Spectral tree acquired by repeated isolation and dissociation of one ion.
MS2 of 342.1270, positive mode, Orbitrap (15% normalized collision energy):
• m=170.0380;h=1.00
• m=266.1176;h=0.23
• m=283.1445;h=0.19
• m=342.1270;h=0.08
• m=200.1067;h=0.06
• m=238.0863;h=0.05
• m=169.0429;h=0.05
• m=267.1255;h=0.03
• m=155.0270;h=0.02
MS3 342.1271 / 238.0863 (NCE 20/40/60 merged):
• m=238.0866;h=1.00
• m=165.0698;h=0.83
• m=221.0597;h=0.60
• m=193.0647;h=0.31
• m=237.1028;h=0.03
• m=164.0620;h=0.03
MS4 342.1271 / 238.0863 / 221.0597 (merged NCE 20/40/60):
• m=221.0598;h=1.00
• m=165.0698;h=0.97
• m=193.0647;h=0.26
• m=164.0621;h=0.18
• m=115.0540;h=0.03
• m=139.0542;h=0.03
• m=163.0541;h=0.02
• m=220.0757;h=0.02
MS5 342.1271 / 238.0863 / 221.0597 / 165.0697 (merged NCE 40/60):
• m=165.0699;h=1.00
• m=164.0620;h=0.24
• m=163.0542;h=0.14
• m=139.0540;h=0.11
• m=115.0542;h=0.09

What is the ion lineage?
C18H20N3O2S+, minus C3H8N2S gives C15H12NO2+, minus H3N gives C15H9O2+, minus C2O2 gives C13H9+
1. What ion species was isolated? [M+H]+
2. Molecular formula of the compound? C18H19N3O2S
3. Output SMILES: CCOc1ccc2ccccc2c1C1NC(=S)NC(C)=C1C(N)=O
